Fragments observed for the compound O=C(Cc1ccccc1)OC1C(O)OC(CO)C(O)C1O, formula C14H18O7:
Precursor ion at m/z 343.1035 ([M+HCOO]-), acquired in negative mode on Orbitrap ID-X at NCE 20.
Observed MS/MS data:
mass=44.9981;height=8,
mass=59.0138;height=10,
mass=71.0138;height=9,
mass=89.0245;height=8,
mass=91.0554;height=9,
mass=101.0245;height=10,
mass=113.0246;height=31,
mass=119.0352;height=7,
mass=135.0453;height=19,
mass=149.0610;height=6,
mass=159.0453;height=100,
mass=161.0457;height=6,
mass=177.0558;height=14,
mass=189.0556;height=41,
mass=201.0554;height=9,
mass=207.0656;height=3
